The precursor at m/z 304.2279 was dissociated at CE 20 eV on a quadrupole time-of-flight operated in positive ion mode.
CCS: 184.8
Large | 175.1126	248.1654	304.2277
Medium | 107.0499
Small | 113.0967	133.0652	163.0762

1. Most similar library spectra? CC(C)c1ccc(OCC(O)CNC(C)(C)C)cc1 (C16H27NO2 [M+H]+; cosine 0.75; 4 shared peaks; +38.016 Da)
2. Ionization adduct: [M+H]+
3. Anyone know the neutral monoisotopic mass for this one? 303.2198
4. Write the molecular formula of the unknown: C19H29NO2
5. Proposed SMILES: CC1(C)CC(NCc2cccc(OC3CCCC3)c2)CCO1
6. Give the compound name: N-{[3-(cyclopentyloxy)phenyl]methyl}-2,2-dimethyloxan-4-amine
